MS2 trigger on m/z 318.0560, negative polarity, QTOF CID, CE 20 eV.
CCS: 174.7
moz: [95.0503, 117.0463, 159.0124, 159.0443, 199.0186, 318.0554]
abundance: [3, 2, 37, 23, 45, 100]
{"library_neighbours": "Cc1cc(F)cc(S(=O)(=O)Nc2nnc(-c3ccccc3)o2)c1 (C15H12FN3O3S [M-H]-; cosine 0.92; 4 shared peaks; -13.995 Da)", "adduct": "[M-H]-", "formula": "C14H13N3O4S", "precursor_ion": "C14H12N3O4S-", "smiles": "Cc1cc(S(=O)(=O)Nc2nnc(-c3ccccc3)o2)c(C)o1"}
